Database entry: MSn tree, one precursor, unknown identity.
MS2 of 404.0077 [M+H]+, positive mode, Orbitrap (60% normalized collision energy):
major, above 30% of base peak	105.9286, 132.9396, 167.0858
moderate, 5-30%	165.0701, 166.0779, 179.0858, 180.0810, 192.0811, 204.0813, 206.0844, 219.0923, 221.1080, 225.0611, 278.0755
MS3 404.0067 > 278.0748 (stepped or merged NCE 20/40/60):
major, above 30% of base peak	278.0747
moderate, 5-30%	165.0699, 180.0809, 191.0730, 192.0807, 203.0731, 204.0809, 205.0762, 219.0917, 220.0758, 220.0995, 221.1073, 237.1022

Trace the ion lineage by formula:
C17H15BrN3O2S+ -(CH3BrO2)-> C16H12N3S+
So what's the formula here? C17H14BrN3O2S
Chemical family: Triazoles
Molecule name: Lesinurad
Canonical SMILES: O=C(O)CSc1nnc(Br)n1-c1ccc(C2CC2)c2ccccc12
